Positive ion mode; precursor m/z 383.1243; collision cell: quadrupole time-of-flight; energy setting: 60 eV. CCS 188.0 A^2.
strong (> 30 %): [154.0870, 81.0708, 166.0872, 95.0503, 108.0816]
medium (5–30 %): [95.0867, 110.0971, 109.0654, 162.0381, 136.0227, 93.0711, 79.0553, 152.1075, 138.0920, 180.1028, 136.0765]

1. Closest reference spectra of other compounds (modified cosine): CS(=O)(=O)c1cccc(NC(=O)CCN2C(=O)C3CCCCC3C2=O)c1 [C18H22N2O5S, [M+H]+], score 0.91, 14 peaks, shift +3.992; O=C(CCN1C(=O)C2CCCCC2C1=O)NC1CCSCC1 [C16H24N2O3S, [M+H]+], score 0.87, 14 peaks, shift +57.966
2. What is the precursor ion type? [M+H]+
3. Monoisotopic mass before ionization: 382.1163
4. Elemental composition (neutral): C18H20F2N2O3S
5. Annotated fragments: 152.1075 C9H14NO+; 110.0971 C7H12N+; 95.0867 C7H11+; 81.0708 C6H9+
6. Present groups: amide, imide, thioether, benzene ring
7. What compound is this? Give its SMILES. O=C(CCN1C(=O)C2CCCCC2C1=O)Nc1ccccc1SC(F)F
